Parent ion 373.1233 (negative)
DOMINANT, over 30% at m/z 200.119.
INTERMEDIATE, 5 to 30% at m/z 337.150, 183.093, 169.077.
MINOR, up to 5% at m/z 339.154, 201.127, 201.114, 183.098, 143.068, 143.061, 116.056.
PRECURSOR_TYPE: [M+Cl]-. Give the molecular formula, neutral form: C19H19FN4O. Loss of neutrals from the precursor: ClH (hydrogen chloride) to 337.150. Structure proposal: CCC(NC(=O)Nc1ccc(F)cc1)c1nc(-c2ccccc2)c[nH]1. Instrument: Bruker timsTOF Pro 2. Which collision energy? 20/40/60 eV combined. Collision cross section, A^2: 192.5.
